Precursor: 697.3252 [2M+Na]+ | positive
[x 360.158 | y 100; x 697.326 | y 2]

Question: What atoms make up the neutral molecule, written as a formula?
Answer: C21H23NO3
Question: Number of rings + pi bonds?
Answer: 11
Question: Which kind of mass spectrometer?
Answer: Bruker timsTOF Pro 2
Question: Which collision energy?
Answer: stepped 20/40/60 eV
Question: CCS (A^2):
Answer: 252.1
